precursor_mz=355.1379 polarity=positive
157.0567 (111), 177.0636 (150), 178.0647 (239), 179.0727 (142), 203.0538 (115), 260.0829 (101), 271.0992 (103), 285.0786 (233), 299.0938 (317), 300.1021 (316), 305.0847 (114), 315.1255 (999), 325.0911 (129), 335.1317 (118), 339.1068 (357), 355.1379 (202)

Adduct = [M+H]+
Formula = C16H17F3N4O2
Smiles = c1(Nc2ccc(OC)c(OC)c2)ncc(C(F)(F)F)c(NC2CC2)n1
Instrument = Orbitrap ID-X
Collision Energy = NCE 45%
